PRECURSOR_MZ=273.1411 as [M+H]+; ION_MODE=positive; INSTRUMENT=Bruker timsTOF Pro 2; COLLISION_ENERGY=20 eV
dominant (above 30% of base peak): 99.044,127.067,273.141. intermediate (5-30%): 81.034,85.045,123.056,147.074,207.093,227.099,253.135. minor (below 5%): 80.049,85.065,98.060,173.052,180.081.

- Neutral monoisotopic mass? 272.1336
- State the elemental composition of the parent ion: C13H19F2N2O2+
- Major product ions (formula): 253.135 C13H18FN2O2+, 227.099 C11H13F2N2O+, 127.067 C6H8FN2+
- Composition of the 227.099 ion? C11H13F2N2O+
- Which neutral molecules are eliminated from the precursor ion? FH (hydrogen fluoride) to 253.135, C2H6O (ethanol) to 227.099
- Deduce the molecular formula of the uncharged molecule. C13H18F2N2O2
- What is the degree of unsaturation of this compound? 5
- Translate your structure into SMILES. CCOC1CC(c2nc(C3CCC(F)(F)C3)no2)C1
